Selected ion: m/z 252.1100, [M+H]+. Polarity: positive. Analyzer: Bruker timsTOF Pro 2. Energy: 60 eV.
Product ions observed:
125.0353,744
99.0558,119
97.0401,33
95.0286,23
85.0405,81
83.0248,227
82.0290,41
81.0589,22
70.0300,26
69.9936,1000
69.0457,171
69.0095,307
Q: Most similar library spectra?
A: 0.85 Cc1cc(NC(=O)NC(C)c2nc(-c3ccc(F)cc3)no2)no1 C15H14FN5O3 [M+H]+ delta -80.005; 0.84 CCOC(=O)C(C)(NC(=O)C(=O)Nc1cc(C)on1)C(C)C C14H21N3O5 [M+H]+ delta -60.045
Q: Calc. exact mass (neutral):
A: 251.1018
Q: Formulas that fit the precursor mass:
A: C10H13N5O3 (+3.5 ppm), C8H15F2N5S (+4.4 ppm), C8H10FN9 (-6.4 ppm), C7H17N5O3S (-9.9 ppm); 11 CHNOPSFCl formulas within 10 ppm
Q: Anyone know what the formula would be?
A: C10H13N5O3
Q: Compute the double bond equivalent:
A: 7
Q: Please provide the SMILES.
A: Cc1noc(C(C)NC(=O)Nc2cc(C)on2)n1
